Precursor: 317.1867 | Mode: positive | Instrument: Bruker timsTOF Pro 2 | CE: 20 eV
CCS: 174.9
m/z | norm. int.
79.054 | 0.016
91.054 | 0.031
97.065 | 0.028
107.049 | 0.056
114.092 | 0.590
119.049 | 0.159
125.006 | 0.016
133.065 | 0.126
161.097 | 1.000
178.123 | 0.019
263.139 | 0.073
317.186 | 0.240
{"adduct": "[M+H]+", "formula": "C18H24N2O3", "fragments": "263.139 C14H19N2O3+; 161.097 C11H13O+; 133.065 C9H9O+; 119.049 C8H7O+; 114.092 C6H12NO+", "smiles": "O=C(NCc1ccccc1OC1CCC1)NC1CC2CCC1O2"}
